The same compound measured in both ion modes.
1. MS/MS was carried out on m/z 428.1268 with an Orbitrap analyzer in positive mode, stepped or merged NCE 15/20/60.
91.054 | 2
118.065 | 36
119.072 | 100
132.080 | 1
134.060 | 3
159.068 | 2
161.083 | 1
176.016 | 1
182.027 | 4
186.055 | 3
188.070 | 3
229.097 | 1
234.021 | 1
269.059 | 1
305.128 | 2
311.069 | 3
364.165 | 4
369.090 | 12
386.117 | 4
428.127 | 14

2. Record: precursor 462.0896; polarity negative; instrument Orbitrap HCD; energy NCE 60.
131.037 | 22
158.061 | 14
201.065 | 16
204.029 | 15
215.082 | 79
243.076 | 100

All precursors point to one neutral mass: 427.1195 from 428.1268 as [M+H]+, 427.1202 from 462.0896 as [M+Cl]-.
{"formula": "C21H21N3O5S", "fragments": "from the [M+H]+ precursor, 386.117 C19H20N3O4S+, 369.090 C19H17N2O4S+, 182.027 C8H8NO2S+, 119.072 C8H9N+, 118.065 C8H8N+", "name": "N-{4-[3-(2,3-DIHYDRO-1H-INDOLE-1-SULFONYL)-4-METHOXYPHENYL]-3-METHYL-1,2-OXAZOL-5-YL}ACETAMIDE", "smiles": "COc1ccc(-c2c(C)noc2NC(C)=O)cc1S(=O)(=O)N1CCc2ccccc21"}
